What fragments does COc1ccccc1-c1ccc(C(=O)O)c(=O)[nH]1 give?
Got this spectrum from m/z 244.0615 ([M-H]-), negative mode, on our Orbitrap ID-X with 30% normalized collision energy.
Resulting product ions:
41.9981  4 <CNO->;
94.0294  4 <C5H4NO->;
118.0295  4;
157.0653  4;
170.0605  16 <C11H8NO->;
185.0475  49 <C11H7NO2->;
200.0710  100 <C12H10NO2->;
244.0608  10 <C13H10NO4->
